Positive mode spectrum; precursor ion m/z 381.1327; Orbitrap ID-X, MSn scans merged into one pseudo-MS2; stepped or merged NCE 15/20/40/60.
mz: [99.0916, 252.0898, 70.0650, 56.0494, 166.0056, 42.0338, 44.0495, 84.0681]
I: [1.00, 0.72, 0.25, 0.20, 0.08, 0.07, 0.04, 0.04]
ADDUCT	[M+H]+
NEUTRAL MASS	380.1251
FORMULA	C17H21ClN4O4
PRECURSOR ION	C17H22ClN4O4+
FRAGMENTS	252.0898 C12H15ClN3O+, 99.0916 C5H11N2+, 70.0650 C4H8N+
RDBE	9
SMILES	C1CN(C(=O)NCC(=O)OCC)CCN1Cc1nc2ccc(Cl)cc2o1
NAME	ETHYL 2-({4-[(6-CHLORO-1,3-BENZOXAZOL-2-YL)METHYL]PIPERAZINE-1-CARBONYL}AMINO)ACETATE
